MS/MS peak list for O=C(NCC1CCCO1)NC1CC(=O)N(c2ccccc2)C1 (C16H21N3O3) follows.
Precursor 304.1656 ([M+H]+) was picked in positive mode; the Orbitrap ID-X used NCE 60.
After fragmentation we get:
> 160.0755 <100%>
> 85.0646 <37%>
> 132.0806 <34%>
> 102.0911 <21%>
> 67.0540 <15%>
> 104.0493 <13%>
> 118.0650 <10%>
> 57.0697 <9%>
> 117.0571 <7%>
> 43.0178 <7%>
> 84.0805 <5%>
> 56.0493 <4%>
